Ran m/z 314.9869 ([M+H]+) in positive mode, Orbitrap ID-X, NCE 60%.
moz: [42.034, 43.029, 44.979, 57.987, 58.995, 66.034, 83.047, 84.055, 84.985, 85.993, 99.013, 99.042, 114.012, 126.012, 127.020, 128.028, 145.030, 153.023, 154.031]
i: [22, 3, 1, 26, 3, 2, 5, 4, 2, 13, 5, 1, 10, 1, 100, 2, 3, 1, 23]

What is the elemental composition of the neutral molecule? C11H8Cl2N4OS. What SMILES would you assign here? Cc1nnc2sc(COc3ccc(Cl)cc3Cl)nn12.
